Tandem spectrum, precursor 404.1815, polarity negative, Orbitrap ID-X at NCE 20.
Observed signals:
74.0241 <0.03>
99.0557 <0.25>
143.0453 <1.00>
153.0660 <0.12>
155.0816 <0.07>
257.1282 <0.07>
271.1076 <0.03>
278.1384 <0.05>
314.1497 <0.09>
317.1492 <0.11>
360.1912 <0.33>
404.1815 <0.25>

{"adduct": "[M-H]-", "formula": "C20H27N3O6", "smiles": "CCOC(=O)C(CCc1ccccc1)NC(C)C(=O)N1C(=O)N(C)CC1C(=O)O", "name": "imidapril"}
